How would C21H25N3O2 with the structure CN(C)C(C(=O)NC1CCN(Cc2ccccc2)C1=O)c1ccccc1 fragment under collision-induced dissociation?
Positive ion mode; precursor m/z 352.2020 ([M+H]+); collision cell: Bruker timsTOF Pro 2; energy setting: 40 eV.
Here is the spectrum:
strong (>30%): 134.0974
medium (5-30%): 91.0550 279.1499
weak (<5%): 132.0819
CCS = 188.4
